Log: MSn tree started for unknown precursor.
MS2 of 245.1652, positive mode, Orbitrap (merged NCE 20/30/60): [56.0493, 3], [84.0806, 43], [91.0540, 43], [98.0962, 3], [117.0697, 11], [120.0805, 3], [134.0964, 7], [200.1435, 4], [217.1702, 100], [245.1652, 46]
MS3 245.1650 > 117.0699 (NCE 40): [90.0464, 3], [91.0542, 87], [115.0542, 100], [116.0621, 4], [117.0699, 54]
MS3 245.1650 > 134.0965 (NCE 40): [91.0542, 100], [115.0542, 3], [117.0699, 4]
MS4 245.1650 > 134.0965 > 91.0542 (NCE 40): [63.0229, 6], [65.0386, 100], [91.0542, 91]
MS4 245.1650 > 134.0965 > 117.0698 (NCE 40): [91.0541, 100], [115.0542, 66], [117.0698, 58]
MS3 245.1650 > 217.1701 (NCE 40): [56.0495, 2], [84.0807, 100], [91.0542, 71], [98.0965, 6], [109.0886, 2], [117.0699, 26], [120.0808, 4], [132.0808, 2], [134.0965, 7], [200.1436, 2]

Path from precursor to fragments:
C15H21N2O+ -(C6H12N2O)-> C9H9+
C15H21N2O+ -(C6H9NO)-> C9H12N+ -(C2H5N)-> C7H7+
C15H21N2O+ -(C6H9NO)-> C9H12N+ -(H3N)-> C9H9+
C15H21N2O+ -(CO)-> C14H21N2+
Q: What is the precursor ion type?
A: [M+H]+
Q: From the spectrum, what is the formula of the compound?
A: C15H20N2O
Q: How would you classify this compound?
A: Organic acids and derivatives > Carboxylic acids and derivatives > Amino acids, peptides, and analogues
Q: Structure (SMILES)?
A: O=C1NC(Cc2ccccc2)CN2CCCCC12
Q: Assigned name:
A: Verruculotoxin
